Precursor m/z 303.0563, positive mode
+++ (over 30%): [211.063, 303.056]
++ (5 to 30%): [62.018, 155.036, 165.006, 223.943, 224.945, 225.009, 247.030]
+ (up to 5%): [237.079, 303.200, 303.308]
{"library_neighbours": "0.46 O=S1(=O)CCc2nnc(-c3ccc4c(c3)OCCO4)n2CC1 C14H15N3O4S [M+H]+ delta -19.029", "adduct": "[M+H]+", "candidate_formulas": "C11H15N2O4PS (0.0 ppm), C12H15ClN2O3S (-0.6 ppm), C8H16FN2O5PS (-3.8 ppm), C15H8F2N2O3 (-4.2 ppm), C14H16Cl2O3 (+4.5 ppm); 33 CHNOPSFCl formulas within 5 ppm", "formula": "C12H15ClN2O3S", "smiles": "CCC(=O)Nc1ccc(Cl)c(N2CCCS2(=O)=O)c1", "instrument": "Orbitrap ID-X", "collision_energy": "NCE 20"}
